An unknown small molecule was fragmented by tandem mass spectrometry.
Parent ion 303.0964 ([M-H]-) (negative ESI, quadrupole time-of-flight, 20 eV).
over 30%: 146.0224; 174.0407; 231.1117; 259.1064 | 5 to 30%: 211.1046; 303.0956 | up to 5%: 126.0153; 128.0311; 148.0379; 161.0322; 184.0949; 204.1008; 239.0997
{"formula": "C13H15F3N2O3", "groups": "carboxylic acid; amide; pyridine; trifluoromethyl", "smiles": "CCC(C)C(NC(=O)c1ccc(C(F)(F)F)cn1)C(=O)O", "name": "(2S,3S)-3-methyl-2-{[5-(trifluoromethyl)pyridin-2-yl]formamido}pentanoic acid"}
